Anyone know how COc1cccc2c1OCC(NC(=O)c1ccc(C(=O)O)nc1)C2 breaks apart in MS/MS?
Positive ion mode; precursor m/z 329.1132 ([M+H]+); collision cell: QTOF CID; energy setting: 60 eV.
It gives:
peak 161.0603 I=1000 <C10H9O2+>
peak 119.0497 I=638 <C8H7O+>
peak 103.0548 I=437 <C8H7+>
peak 91.0548 I=236 <C7H7+>
peak 147.0442 I=168 <C9H7O2+>
peak 78.0345 I=151 <C5H4N+>
peak 131.0495 I=147 <C9H7O+>
peak 146.0366 I=132 <C9H6O2+>
peak 132.0569 I=81 <C9H8O+>
peak 77.0393 I=75 <C6H5+>
peak 118.0533 I=74 <C7H6N2+>
peak 105.0705 I=66 <C8H9+>
peak 91.0425 I=54 <C6H5N+>
peak 118.0414 I=43 <C8H6O+>
peak 106.0294 I=42 <C6H4NO+>
peak 134.0727 I=41 <C9H10O+>
peak 133.0646 I=36 <C9H9O+>
peak 79.0546 I=26 <C6H7+>
peak 135.0813 I=25 <C9H11O+>
peak 115.0549 I=25 <C9H7+>
CCS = 183.6
